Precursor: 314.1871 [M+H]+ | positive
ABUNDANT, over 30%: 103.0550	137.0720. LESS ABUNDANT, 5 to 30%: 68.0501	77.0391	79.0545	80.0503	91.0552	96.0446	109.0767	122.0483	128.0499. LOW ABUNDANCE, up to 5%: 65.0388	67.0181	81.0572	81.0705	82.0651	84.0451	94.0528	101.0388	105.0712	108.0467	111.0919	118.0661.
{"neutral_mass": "313.1790", "formula": "C18H23N3O2", "fragments": "137.0720 C7H9N2O+, 122.0483 C6H6N2O+, 109.0767 C6H9N2+, 103.0550 C8H7+, 77.0391 C6H5+", "smiles": "Cc1nn(C)c(C)c1C(=O)N1CC(C)OC(c2ccccc2)C1", "instrument": "Bruker timsTOF Pro 2", "collision_energy": "60 eV", "ccs": "183.2"}
